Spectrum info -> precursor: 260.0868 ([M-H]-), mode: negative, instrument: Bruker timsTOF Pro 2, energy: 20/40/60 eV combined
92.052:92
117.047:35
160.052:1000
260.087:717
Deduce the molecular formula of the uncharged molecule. C13H15N3OS. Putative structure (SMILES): O=C(Nc1nc(CC)c(C)s1)c1ccc(C)nc1.
